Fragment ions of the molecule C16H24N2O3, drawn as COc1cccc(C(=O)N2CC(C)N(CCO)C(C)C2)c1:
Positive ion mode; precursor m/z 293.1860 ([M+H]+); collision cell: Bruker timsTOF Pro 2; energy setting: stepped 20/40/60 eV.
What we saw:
77.039,43|79.054,5|92.026,26|107.049,52|135.045,100|179.071,4|192.102,13|232.133,31|236.129,40|293.186,83
Ion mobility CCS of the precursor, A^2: 173.0
